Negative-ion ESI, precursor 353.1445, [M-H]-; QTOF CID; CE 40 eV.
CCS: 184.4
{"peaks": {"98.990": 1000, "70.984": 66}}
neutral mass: 354.1514
formula: C19H22N4OS
name: 1-cyclopropyl-2-{4-[(4H-1,2,4-triazol-3-ylsulfanyl)methyl]benzoyl}-2-azaspiro[3.3]heptane
smiles: O=C(c1ccc(CSc2nnc[nH]2)cc1)N1CC2(CCC2)C1C1CC1
